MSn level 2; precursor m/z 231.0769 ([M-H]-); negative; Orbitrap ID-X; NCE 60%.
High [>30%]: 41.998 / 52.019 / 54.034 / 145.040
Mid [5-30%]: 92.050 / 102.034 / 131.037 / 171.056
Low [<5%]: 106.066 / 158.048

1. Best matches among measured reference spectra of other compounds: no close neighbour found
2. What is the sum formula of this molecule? C12H12N2O3
3. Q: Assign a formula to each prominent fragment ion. 171.056 C10H7N2O-; 145.040 C8H5N2O-; 41.998 CNO-
4. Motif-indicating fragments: 41.998 = cyanate
5. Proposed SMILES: Cn1c(CCC(=O)O)nc(=O)c2ccccc21
